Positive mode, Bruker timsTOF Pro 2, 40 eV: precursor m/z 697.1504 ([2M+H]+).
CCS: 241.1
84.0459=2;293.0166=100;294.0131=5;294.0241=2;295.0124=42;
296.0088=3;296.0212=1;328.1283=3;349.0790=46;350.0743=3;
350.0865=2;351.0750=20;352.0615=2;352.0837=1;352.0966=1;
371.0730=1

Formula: C14H18ClFN2O3S
Smiles: CC(C)(C)N1CC(NS(=O)(=O)c2cc(F)ccc2Cl)CC1=O
